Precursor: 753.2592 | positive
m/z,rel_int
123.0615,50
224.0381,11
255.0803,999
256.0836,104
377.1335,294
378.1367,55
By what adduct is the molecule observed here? [2M+H]+. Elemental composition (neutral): C19H21FN2O3S. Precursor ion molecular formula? C38H43F2N4O6S2+. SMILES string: CC(c1ccc(F)cc1)N(C)C(=O)c1ccc(N2CCCS2(=O)=O)cc1. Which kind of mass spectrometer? Bruker timsTOF Pro 2. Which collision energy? 40 eV. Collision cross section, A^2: 263.9.
